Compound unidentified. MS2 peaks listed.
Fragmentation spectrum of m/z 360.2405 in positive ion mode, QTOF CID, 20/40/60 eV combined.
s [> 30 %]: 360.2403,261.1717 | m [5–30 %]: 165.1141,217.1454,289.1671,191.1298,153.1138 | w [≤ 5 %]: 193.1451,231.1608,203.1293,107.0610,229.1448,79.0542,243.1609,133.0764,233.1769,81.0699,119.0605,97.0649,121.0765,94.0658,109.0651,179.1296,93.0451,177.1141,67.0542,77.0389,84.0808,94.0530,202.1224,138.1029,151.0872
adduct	[M+H]+
neutral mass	359.2321
precursor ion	C19H30N5O2+
fragments	289.1671 C15H21N4O2+; 261.1717 C14H21N4O+; 231.1608 C13H19N4+; 217.1454 C12H17N4+; 193.1451 C10H17N4+; 191.1298 C10H15N4+; 165.1141 C8H13N4+; 153.1138 C7H13N4+
neutral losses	C4H9N (pyrrolidine) to 289.1671
formula	C19H29N5O2
rdbe	8
groups	amide, aniline nitrogen, pyrrolidine
smiles	N1(C(=O)C23CCOCC2CN(c2nnc(CC)c(CC)n2)C3)CCCC1
name	3-[7a-(pyrrolidine-1-carbonyl)-octahydropyrano[3,4-c]pyrrol-2-yl]-5,6-diethyl-1,2,4-triazine
